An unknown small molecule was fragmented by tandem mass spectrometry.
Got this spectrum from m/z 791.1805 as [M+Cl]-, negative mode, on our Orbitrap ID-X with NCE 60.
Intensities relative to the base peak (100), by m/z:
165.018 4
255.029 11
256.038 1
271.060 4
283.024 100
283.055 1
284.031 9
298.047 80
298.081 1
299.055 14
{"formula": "C33H40O20", "class": "Phenylpropanoids and polyketides / Flavonoids", "smiles": "COc1cc(O)c2c(=O)c(OC3OC(CO)C(O)C(O)C3OC3OCC(O)(CO)C3O)c(-c3ccc(OC4OC(CO)C(O)C(O)C4O)cc3)oc2c1", "name": "Complanatoside b", "reported_from": "Astragalus complanatus"}
